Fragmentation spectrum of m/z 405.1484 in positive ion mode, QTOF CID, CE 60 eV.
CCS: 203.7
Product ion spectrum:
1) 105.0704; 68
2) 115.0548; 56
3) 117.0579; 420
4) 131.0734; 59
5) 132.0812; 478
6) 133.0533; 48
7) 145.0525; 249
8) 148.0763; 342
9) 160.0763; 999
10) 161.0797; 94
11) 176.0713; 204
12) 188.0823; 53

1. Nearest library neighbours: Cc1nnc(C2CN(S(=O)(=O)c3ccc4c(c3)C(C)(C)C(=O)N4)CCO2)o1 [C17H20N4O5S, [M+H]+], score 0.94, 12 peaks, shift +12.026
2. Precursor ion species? [M+H]+
3. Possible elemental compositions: C20H24N2O5S (+1.3 ppm), C16H31F2O3PS2 (-2.2 ppm), C15H28ClF2N2O4P (-7.9 ppm); 159 CHNOPSFCl formulas within 10 ppm
4. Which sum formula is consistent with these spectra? C20H24N2O5S
5. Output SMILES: CCc1ccc(C2COCCN2S(=O)(=O)c2ccc3c(c2)C(C)(C)C(=O)N3)o1
6. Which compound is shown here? 5-{[3-(5-ethylfuran-2-yl)morpholin-4-yl]sulfonyl}-3,3-dimethyl-2,3-dihydro-1H-indol-2-one
